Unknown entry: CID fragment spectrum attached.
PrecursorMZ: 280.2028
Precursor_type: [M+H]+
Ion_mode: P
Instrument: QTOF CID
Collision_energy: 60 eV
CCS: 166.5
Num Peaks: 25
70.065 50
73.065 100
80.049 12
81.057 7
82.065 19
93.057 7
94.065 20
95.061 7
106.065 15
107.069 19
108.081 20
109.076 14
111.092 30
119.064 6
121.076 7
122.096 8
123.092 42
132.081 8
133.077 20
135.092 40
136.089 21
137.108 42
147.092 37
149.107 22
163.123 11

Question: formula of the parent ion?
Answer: C15H26N3O2+
Question: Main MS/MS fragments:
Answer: 149.107 C9H13N2+, 147.092 C9H11N2+, 137.108 C8H13N2+, 135.092 C8H11N2+, 123.092 C7H11N2+, 111.092 C6H11N2+, 73.065 C4H9O+, 70.065 C4H8N+
Question: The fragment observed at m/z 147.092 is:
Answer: C9H11N2+
Question: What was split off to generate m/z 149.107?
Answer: C6H13NO2
Question: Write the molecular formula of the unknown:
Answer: C15H25N3O2
Question: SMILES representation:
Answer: Cn1nc(C)c(C2CCCN2C(=O)C(C)(C)OC)c1C
